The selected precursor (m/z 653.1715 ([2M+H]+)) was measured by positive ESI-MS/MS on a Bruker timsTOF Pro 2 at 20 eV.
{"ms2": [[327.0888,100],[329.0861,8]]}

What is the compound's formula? C14H13F3N4S
